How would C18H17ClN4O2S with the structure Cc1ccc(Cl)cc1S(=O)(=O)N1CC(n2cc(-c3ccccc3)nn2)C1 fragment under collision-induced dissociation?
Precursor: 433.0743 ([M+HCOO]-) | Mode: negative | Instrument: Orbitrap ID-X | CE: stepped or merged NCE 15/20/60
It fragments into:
# m/e|int
44.998|100
117.045|3
144.055|9
405.077|7
